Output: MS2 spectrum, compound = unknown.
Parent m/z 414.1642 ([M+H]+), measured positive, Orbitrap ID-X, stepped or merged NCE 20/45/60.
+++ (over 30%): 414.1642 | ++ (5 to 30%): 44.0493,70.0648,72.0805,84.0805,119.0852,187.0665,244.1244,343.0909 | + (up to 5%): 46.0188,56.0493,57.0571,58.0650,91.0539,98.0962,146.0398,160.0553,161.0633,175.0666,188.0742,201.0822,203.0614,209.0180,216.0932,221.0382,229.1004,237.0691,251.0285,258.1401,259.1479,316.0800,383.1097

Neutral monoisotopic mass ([M+H]+): 414.1642 - 1.0073 = 413.1569 Da
Formula: C22H24FN3O2S, -1.0 ppm, RDBE 12 (one of 68 candidates at 5 ppm).
Identify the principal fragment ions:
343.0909 C18H16FN2O2S+, loss of C4H9N
244.1244 C14H15FN3+, loss of C8H10O2S
187.0665 C11H8FN2+, loss of C11H17NO2S
84.0805 C5H10N+, loss of C17H15FN2O2S
72.0805 C4H10N+, loss of C18H15FN2O2S
Q: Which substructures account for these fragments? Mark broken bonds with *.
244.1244 *CN1CCN(c2c(*)cnc3ccc(F)cc23)CC1
Our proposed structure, CCN1CCN(c2c(S(=O)(=O)c3ccc(C)cc3)cnc3ccc(F)cc23)CC1, matches the formula C22H24FN3O2S.
